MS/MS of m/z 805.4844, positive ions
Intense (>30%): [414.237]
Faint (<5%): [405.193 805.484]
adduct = [2M+Na]+
neutral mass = 391.2471
formula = C21H33N3O4
precursor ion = C42H66N6NaO8+
instrument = Bruker timsTOF Pro 2
collision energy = stepped 20/40/60 eV
ccs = 268.2
